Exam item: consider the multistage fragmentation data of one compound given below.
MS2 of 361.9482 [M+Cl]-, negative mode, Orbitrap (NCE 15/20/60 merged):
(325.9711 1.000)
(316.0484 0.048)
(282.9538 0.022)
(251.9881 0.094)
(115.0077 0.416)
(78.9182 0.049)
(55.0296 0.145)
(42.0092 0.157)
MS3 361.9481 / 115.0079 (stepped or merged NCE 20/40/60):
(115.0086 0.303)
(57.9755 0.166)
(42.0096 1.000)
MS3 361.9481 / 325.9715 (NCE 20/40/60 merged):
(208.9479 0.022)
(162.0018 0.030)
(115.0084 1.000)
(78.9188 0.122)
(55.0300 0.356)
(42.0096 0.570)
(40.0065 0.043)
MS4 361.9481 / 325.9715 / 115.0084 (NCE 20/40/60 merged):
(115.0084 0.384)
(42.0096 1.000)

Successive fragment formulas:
C10H10BrClN5OS-, minus C8H7BrClNO gives C2H3N4S-
C10H10BrClN5OS-, minus ClH gives C10H9BrN5OS-, minus C8H6BrNO gives C2H3N4S-
formula: C10H10BrN5OS
smiles: S(CC(=O)Nc1cccc(Br)c1)c1nnnn1C
name: N-(3-bromophenyl)-2-[(1-methyl-1H-tetraazol-5-yl)sulfanyl]acetamide
